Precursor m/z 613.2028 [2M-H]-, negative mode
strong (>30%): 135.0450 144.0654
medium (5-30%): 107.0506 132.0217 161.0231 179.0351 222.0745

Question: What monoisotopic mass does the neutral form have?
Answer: 307.1056
Question: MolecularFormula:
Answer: C15H17NO6
Question: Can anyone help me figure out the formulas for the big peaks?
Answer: 161.0231 C9H5O3-, 144.0654 C6H10NO3-, 135.0450 C8H7O2-
Question: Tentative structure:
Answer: O=C(O)CC1CN(C(=O)Cc2ccc3c(c2)OCO3)CCO1
Question: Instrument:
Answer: Bruker timsTOF Pro 2
Question: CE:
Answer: 60 eV
Question: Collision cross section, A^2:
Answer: 233.8
